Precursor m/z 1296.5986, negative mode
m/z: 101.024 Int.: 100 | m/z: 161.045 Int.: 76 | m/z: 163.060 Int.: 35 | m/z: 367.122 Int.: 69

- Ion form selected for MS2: [M]-
- State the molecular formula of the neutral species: C60H96O30
- Top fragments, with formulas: 367.122 C14H23O11-, 161.045 C6H9O5-, 101.024 C4H5O3-
- Into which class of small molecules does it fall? Lipids and lipid-like molecules > Prenol lipids > Terpene glycosides
- Best-matching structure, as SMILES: CC1OC(OC2C(CO)OC(OCC3OC(OC(=O)C45CCC(C)(C)CC4C4=CCC6C7(C)CC(O)C(OC8OC(CO)C(O)C(O)C8O)C(C)(C(=O)O)C7CCC6(C)C4(C)CC5)C(OC4OC(CO)C(O)C(O)C4O)C(O)C3O)C(O)C2O)C(O)C(O)C1O
- MS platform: Orbitrap ID-X
- Energy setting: merged NCE 20/30/60
